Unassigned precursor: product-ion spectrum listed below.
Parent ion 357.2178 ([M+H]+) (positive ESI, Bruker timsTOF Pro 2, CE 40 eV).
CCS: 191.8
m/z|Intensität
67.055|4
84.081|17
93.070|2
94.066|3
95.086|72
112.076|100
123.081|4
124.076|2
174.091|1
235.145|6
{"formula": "C21H28N2O3", "smiles": "COc1ccccc1NC(=O)C1CCN(C(=O)C2CC3CCC2C3)CC1"}
